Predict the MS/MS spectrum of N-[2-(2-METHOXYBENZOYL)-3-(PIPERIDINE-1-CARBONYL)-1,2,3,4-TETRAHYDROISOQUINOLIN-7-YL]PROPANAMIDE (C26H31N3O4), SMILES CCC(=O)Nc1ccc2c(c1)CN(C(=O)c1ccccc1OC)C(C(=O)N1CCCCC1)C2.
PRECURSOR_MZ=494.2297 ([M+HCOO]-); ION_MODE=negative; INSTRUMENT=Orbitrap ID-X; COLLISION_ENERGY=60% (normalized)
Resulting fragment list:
303.113 3
297.161 3
275.081 7
241.134 5
201.102 4
199.050 4
174.092 29
150.055 4
136.040 20
121.029 10
118.030 6
93.034 11
44.998 100
41.998 5
